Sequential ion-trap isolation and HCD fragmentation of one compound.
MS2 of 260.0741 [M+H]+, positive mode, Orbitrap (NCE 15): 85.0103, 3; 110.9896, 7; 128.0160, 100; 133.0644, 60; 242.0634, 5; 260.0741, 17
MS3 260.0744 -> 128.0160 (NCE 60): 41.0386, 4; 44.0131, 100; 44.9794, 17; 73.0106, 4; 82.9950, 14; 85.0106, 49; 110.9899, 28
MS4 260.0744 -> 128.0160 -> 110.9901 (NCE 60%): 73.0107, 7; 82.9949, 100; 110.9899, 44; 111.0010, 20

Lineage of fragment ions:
C14H14NO2S+ -(C9H8O)-> C5H6NOS+ -(H3N)-> C5H3OS+
FORMULA	C14H13NO2S
SMILES	O=C(NC1c2ccccc2CC1O)c1ccsc1
